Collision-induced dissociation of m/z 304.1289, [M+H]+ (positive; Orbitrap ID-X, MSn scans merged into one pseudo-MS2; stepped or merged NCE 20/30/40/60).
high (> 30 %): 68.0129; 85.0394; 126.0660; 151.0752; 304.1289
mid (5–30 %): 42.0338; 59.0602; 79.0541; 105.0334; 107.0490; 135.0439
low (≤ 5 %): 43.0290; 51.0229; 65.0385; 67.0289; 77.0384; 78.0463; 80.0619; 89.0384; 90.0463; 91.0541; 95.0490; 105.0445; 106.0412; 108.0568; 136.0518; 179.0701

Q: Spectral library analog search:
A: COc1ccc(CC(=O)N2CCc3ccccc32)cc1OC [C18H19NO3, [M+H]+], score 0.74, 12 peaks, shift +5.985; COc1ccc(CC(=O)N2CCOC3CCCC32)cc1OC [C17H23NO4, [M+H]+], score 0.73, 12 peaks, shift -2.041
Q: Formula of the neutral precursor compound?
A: C15H17N3O4
Q: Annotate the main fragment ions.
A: 151.0752 C9H11O2+; 126.0660 C5H8N3O+; 107.0490 C7H7O+; 105.0334 C7H5O+; 42.0338 C2H4N+
Q: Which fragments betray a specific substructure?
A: 107.0490 = hydroxybenzyl; 91.0541 = benzyl/tropylium
Q: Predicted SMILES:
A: COc1cc(NC(=O)Cc2ccc(OC)c(OC)c2)ncn1
